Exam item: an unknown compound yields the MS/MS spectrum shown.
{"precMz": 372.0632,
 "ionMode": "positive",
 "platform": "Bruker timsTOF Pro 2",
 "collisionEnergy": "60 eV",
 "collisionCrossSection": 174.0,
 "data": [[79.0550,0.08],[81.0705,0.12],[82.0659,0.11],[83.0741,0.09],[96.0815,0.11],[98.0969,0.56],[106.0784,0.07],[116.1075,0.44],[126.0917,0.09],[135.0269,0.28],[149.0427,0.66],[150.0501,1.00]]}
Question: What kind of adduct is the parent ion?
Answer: [M+H]+
Question: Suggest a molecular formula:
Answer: C16H22BrNO2S
Question: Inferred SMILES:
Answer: Cc1cc(SCC(=O)N2CCC(C)C2CO)c(C)cc1Br
